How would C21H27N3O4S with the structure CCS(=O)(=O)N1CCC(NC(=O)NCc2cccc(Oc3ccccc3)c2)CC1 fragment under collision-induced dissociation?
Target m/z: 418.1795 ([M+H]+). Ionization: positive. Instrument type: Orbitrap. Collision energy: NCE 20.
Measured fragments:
193.101 <100> | 183.081 <38> | 176.074 <31> | 200.107 <11> | 122.027 <2>
